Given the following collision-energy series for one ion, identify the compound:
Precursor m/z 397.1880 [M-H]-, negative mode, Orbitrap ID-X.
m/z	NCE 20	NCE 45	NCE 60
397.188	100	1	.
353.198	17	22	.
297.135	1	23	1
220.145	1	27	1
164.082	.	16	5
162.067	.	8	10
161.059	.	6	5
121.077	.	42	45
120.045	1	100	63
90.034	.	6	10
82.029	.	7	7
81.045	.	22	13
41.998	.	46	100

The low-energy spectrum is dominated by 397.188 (C21H25N4O4-), the high-energy spectrum by 41.998 (CNO-).
FRAGMENTS	353.198 C20H25N4O2-; 297.135 C16H17N4O2-; 220.145 C12H18N3O-; 164.082 C8H10N3O-; 162.067 C8H8N3O-; 121.077 C7H9N2-; 120.045 C7H6NO-; 81.045 C4H5N2-
FORMULA	C21H26N4O4
SMILES	Cn1cc(C2C(CNC(=O)c3cccc(C(=O)O)c3)CC(=O)N2C(C)(C)C)cn1
NAME	rac-3-({[(2R,3S)-1-tert-butyl-2-(1-methyl-1H-pyrazol-4-yl)-5-oxopyrrolidin-3-yl]methyl}carbamoyl)benzoic acid
